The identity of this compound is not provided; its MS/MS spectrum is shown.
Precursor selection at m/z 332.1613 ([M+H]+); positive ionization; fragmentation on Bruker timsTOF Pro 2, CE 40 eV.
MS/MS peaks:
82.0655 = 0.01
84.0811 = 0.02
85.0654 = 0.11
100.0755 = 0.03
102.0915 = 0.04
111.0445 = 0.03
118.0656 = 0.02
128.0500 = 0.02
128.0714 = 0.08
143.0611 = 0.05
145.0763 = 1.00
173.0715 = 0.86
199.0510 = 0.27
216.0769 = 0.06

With [M+H]+ as the ion type, we get M = 332.1613 - 1.0073 = 331.1540.
44 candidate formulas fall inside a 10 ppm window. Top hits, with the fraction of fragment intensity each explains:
C17H21N3O4 +2.5 ppm, 100%
C15H26NO5P -2.5 ppm, 99%
C13H25F3NO3P +4.9 ppm, 97%
C15H18FN7O -5.0 ppm, 96%
C16H24F2NO2P +8.3 ppm, 99%
The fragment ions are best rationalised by C17H21N3O4 (delta +2.5 ppm, RDBE 9).
Fragment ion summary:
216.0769 C11H10N3O2+, loss of C6H12O2
199.0510 C11H7N2O2+, loss of C6H15NO2
173.0715 C10H9N2O+, loss of C7H13NO3
145.0763 C9H9N2+, loss of C8H13NO4
143.0611 C9H7N2+, loss of C8H15NO4
128.0714 C6H10NO2+, loss of C11H12N2O2
85.0654 C5H9O+, loss of C12H13N3O3
Substructures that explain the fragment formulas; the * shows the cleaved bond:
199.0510 *C(=O)Nc1c(C(*)=O)n(C)c2ccccc12
145.0763 *Nc1c(*)n(C)c2ccccc12
143.0611 *Nc1c(*)n(C)c2ccccc12
128.0714 *C(=O)N1CCCC1CO
Everything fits COC(=O)c1c(NC(=O)N2CCCC2CO)c2ccccc2n1C, a C17H21N3O4 molecule.
Stereochemistry: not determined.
